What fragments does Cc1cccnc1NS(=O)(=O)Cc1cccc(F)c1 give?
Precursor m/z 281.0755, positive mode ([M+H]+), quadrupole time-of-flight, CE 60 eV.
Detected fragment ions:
LOW, below 5%:
80.0501,108.0685 [C6H8N2+]
MID, 5-30%:
89.0394
HIGH, above 30% of base peak:
109.0452 [C7H6F+],83.0298
Ion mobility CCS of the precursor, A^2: 154.6
